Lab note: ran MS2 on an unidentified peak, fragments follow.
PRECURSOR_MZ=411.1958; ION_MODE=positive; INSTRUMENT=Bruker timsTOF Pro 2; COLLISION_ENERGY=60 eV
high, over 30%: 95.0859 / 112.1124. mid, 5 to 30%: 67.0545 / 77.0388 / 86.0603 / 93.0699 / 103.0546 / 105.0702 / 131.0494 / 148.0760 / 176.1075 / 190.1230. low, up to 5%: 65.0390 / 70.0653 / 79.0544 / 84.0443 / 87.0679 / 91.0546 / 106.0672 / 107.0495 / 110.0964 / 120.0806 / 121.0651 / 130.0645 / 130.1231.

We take [M+H]+, so the intact neutral weighs 411.1958 - 1.0073 = 410.1885 Da.
119 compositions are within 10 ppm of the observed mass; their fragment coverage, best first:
C20H28ClFN4O2 +0.1 ppm, 99%
C19H28FN4O3P +0.5 ppm, 99%
C18H24F2N6O3 +1.8 ppm, 99%
C18H27FN6O2S -3.7 ppm, 99%
C20H30N2O5S +2.4 ppm, 98%
Same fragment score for C20H30N2O5S and C18H24F2N6O3; reported formula C20H30N2O5S (error +2.4 ppm, RDBE 7).
Reading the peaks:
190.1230 C12H16NO+, loss of C8H15NO4S
176.1075 C11H14NO+, loss of C9H17NO4S
148.0760 C9H10NO+, loss of C11H21NO4S
131.0494 C9H7O+, loss of C11H24N2O4S
112.1124 C7H14N+, loss of C13H17NO5S
103.0546 C8H7+, loss of C12H24N2O5S
95.0859 C7H11+, loss of C13H20N2O5S
93.0699 C7H9+, loss of C13H22N2O5S
67.0545 C5H7+, loss of C15H24N2O5S
Product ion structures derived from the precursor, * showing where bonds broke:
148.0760 *NC(=O)CCc1ccc(*)cc1
131.0494 *C(=O)CCc1ccc(*)cc1
112.1124 *CC1(C)CCCC1N*
103.0546 *CCc1ccc(*)cc1
The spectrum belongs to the C20H30N2O5S compound CC1(CO)CCCC1NC(=O)CCc1ccc(S(=O)(=O)N2CCOCC2)cc1.
